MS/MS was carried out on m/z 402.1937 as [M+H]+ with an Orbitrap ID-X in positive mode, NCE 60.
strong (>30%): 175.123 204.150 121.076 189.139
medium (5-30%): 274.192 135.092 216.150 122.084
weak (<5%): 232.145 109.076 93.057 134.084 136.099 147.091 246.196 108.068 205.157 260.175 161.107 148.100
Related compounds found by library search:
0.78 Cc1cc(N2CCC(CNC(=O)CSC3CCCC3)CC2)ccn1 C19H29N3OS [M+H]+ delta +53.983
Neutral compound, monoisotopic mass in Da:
401.1870
What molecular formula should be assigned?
C22H28ClN3O2
Proposed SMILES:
Cc1cc(N2CCC(CNC(=O)C(C)(C)Oc3ccc(Cl)cc3)CC2)ccn1
